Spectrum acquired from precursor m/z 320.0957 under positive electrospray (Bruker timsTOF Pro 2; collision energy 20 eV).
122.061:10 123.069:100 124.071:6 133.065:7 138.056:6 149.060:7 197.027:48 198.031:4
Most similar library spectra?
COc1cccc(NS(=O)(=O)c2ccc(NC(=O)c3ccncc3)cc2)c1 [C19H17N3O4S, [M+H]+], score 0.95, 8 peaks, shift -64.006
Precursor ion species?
[M+H]+
Which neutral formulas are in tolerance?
C16H17NO4S (+1.9 ppm), C11H24Cl2NO3P (+4.2 ppm), C11H17F4NO3S (+5.9 ppm), C12H17NO9 (-6.0 ppm); 58 CHNOPSFCl formulas within 10 ppm
Composition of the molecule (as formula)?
C16H17NO4S
Deduce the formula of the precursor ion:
C16H18NO4S+
Resolved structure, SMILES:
CC1Cc2cc(S(=O)(=O)N(C)c3cccc(O)c3)ccc2O1
